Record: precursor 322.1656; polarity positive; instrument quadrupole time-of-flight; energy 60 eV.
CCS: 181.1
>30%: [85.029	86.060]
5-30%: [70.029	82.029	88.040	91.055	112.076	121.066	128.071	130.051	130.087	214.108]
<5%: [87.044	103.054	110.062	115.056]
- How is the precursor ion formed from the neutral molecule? [M+H]+
- What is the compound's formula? C17H23NO5
- Best-matching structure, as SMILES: c1(C)cccc(OCCCC(=O)N2CCOC(CC(=O)O)C2)c1
